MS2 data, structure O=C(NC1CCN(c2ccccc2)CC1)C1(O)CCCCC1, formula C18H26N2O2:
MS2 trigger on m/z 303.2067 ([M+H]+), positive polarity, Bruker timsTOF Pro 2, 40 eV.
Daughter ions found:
79.055 2
81.070 10
99.081 5
104.050 4
106.066 13
109.066 5
118.066 3
132.082 16
145.090 3
158.097 9
160.113 100
192.139 4
203.119 3
CCS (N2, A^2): 175.2
